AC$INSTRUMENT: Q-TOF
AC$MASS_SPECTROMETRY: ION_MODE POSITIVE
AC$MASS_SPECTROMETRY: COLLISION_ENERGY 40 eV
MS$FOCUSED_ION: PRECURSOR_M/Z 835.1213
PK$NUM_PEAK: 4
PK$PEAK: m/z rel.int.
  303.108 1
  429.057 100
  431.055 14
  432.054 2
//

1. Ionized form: [2M+Na]+
2. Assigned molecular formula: C18H18N2O5S2
